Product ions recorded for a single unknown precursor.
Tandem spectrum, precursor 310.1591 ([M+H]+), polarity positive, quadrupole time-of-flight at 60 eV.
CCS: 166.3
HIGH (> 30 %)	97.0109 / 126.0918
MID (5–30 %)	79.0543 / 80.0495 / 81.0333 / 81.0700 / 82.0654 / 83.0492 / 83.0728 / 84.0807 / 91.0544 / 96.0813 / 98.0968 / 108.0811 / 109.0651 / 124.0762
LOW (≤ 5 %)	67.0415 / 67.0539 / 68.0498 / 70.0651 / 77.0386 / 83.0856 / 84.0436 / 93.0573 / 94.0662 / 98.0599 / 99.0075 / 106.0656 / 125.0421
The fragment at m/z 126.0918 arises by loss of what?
C8H12N2OS
Motif-indicating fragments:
84.0807 = tetrahydropyridinium (piperidine type)
Which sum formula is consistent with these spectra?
C15H23N3O2S
Compute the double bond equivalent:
6
Which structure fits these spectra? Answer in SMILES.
CC(Cc1ccsc1)NC(=O)N1CCCC(CC(N)=O)C1
